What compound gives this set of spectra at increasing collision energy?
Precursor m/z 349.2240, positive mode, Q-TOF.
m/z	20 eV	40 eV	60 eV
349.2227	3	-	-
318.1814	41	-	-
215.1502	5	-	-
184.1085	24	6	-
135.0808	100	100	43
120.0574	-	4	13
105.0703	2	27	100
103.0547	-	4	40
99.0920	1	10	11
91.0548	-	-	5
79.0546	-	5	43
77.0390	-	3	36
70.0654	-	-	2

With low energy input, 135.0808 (C9H11O+) is the prominent product ion; with high energy input, 105.0703 (C8H9+) is.
adduct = [M+H]+
fragments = 318.1814 C17H24N3O3+; 184.1085 C8H14N3O2+; 135.0808 C9H11O+; 105.0703 C8H9+; 103.0547 C8H7+; 99.0920 C5H11N2+; 79.0546 C6H7+; 77.0390 C6H5+
formula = C18H28N4O3
name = 1-(3-{4-[1-(2-methoxyphenyl)ethyl]piperazin-1-yl}propanoyl)-3-methylurea
smiles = CNC(=O)NC(=O)CCN1CCN(C(C)c2ccccc2OC)CC1
